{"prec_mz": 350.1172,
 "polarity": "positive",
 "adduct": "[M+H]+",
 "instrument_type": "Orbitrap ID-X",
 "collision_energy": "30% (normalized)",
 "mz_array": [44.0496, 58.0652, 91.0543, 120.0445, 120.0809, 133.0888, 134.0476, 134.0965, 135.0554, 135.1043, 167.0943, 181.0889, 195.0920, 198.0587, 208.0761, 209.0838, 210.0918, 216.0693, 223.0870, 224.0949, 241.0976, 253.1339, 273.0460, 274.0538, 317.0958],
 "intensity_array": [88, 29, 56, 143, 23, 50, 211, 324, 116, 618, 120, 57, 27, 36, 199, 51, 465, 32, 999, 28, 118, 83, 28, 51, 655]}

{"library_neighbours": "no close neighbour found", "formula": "C16H19N3O4S", "fragments": "317.0958 C16H17N2O3S+, 135.1043 C9H13N+, 135.0554 C7H7N2O+, 134.0965 C9H12N+, 134.0476 C7H6N2O+, 120.0445 C7H6NO+, 91.0543 C7H7+, 44.0496 C2H6N+", "diagnostic_ions": "91.0543 = benzyl/tropylium, 58.0652 = dimethyliminium", "class": "Benzenoids > Benzene and substituted derivatives > Benzenesulfonamides", "name": "Resminostat", "smiles": "CN(C)Cc1ccc(S(=O)(=O)n2ccc(C=CC(=O)NO)c2)cc1"}
